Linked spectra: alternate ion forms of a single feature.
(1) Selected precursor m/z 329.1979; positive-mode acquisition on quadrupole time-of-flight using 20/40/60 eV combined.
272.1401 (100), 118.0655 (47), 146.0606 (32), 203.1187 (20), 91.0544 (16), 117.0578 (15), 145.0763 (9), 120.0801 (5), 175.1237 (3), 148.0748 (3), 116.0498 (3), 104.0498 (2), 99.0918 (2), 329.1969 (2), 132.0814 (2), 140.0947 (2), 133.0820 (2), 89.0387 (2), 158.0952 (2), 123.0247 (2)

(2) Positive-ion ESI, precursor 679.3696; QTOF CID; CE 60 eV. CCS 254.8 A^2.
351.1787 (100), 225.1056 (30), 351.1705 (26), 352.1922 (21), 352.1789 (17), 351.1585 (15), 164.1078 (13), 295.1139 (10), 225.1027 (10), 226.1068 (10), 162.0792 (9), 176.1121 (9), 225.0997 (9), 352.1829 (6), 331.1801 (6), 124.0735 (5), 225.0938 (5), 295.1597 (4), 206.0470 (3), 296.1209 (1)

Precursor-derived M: 328.1906 from 329.1979 as [M+H]+, 328.1902 from 679.3696 as [2M+Na]+.
formula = C18H24N4O2
fragments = from the [M+H]+ precursor, 272.1401 C15H18N3O2+, 203.1187 C12H15N2O+, 146.0606 C9H8NO+, 118.0655 C8H8N+, 91.0544 C7H7+
smiles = C(C)(C)Cc1noc(CNc2cc(C(=O)NC3CC3)ccc2C)n1
